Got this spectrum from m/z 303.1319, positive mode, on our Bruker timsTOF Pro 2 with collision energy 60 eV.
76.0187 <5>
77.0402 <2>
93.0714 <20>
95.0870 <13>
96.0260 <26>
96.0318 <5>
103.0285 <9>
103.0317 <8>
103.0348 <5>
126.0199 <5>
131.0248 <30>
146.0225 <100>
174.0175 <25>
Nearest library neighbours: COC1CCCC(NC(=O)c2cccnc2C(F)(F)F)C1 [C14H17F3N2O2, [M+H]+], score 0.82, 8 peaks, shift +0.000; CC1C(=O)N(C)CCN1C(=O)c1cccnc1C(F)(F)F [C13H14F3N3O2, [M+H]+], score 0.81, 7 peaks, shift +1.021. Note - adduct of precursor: [M+H]+. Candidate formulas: C14H17F3N2O2 (+1.4 ppm), C17H16F2N2O (+5.1 ppm), C7H14F4N8O (+6.5 ppm), C9H24ClN4O3P (-9.4 ppm), C13H23N2O2PS (+9.4 ppm); 38 CHNOPSFCl formulas within 10 ppm. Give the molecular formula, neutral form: C14H17F3N2O2. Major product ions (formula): 174.0175 C7H3F3NO+; 146.0225 C8H4NO2+; 95.0870 C7H11+. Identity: N-(2-cyclopentyl-2-hydroxyethyl)-2-(trifluoromethyl)pyridine-3-carboxamide. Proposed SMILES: O=C(NCC(O)C1CCCC1)c1cccnc1C(F)(F)F.
